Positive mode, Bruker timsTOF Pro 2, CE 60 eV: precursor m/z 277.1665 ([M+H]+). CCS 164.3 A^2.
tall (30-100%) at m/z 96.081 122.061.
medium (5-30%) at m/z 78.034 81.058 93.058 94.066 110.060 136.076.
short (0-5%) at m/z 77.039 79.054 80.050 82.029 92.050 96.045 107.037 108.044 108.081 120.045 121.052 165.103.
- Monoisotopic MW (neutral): 276.1586
- Determine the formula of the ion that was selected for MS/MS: C14H21N4O2+
- Major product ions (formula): 136.076 C8H10NO+; 122.061 C7H8NO+; 110.060 C6H8NO+; 96.081 C6H10N+; 94.066 C6H8N+; 93.058 C6H7N+; 81.058 C5H7N+; 78.034 C5H4N+
- Ion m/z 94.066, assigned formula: C6H8N+
- Anyone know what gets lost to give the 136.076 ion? C6H11N3O
- Elemental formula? C14H20N4O2
- Total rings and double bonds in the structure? 7
- Substructure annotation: tertiary amine; piperidine
- 2D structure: o1nc(C(C)C)nc1CN1CCC(c2ncco2)CC1
